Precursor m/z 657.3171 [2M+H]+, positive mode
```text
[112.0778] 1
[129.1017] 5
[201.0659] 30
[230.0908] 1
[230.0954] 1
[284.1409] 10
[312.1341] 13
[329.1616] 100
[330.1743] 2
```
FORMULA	C17H20N4O3
FRAGMENTS	329.1616 C17H21N4O3+, 312.1341 C17H18N3O3+, 284.1409 C16H18N3O2+, 201.0659 C11H9N2O2+, 129.1017 C6H13N2O+
SMILES	c1c(OC)cccc1-c1cc(C(=O)N2CCC(C(N)=O)CC2)[nH]n1
INSTRUMENT	Bruker timsTOF Pro 2
COLLISION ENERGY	20/40/60 eV combined
CCS	251.1
